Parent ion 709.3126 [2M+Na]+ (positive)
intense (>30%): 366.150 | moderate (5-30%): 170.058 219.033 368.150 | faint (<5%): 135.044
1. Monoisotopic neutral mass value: 343.1606
2. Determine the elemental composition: C20H25NO2S
3. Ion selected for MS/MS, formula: C40H50N2NaO4S2+
4. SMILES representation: CC(C)(C)c1ccc(CS(=O)CCC(=O)Nc2ccccc2)cc1
5. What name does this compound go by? 3-[(4-tert-butylphenyl)methanesulfinyl]-N-phenylpropanamide
6. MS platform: Bruker timsTOF Pro 2
7. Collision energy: 40 eV
8. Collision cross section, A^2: 267.0
